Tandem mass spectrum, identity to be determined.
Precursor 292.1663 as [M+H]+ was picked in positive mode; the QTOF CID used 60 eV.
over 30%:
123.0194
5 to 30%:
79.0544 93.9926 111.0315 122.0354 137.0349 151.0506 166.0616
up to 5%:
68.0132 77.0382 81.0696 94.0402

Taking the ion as [M+H]+, the neutral mass is 292.1663 - 1.0073 = 291.1590 Da.
Mass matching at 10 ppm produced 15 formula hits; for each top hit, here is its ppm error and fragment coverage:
C8H21N9OS +0.2 ppm, 26%
C15H21N3O3 +2.5 ppm, 100%
C10H22ClN7O +5.5 ppm, 90%
C9H22N7O2P +6.1 ppm, 12%
Fragment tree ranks C15H21N3O3 first (+2.5 ppm, RDBE 7).
Fragment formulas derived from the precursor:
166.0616 C7H8N3O2+, loss of C8H14O
151.0506 C7H7N2O2+, loss of C8H15NO
137.0349 C6H5N2O2+, loss of C9H17NO
123.0194 C5H3N2O2+, loss of C10H19NO
122.0354 C5H4N3O+, loss of C10H18O2
111.0315 C5H5NO2+, loss of C10H17N2O
93.9926 C4NO2+, loss of C11H22N2O
Our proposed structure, O=C(c1cnn2c1OCCC2)N1CCOCC12CCCC2, matches the formula C15H21N3O3.
